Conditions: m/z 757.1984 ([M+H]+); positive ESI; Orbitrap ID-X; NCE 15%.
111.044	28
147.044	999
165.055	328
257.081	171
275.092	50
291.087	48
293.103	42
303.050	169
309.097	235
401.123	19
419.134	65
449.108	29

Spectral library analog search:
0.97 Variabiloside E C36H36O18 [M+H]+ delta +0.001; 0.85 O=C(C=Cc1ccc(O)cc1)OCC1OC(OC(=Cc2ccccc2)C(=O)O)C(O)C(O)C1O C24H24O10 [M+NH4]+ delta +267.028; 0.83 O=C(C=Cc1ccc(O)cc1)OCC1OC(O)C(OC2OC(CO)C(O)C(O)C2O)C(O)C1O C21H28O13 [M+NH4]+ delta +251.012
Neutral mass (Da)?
756.1902
Neutral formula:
C36H36O18
Chemical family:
Phenylpropanoids and polyketides / Flavonoids
Please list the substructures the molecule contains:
ester; phenol; alcohol; glycoside; benzene ring
Proposed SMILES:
CC1OC(Oc2c(-c3ccc(O)c(O)c3)oc3cc(O)cc(O)c3c2=O)C(OC2OC(COC(=O)C=Cc3ccc(O)cc3)C(O)C(O)C2O)C(O)C1O
Record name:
Quercetin 3-O-[2''-O-(6'''-O-p-coumaroyl)-b-D-glucopyranosyl]-a-L-rhamnopyranoside
Reported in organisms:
Ginkgo biloba
